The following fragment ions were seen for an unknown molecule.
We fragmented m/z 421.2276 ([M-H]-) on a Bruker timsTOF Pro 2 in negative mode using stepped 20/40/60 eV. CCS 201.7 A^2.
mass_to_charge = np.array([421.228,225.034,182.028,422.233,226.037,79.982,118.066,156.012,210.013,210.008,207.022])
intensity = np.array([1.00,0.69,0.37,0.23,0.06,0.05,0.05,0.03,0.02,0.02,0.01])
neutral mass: 422.2352
fragments: 225.034 C9H9N2O3S-, 182.028 C8H8NO2S-, 118.066 C8H8N-, 79.982 H2NO2S-
formula: C21H34N4O3S
rdbe: 7
groups: tertiary amine; sulfonamide; urea; benzene ring
smiles: c1ccc(C(C)NC(=O)N2CCCN(CC3CCCCC3)CC2)cc1S(N)(=O)=O
name: 4-(cyclohexylmethyl)-N-[1-(3-sulfamoylphenyl)ethyl]-1,4-diazepane-1-carboxamide
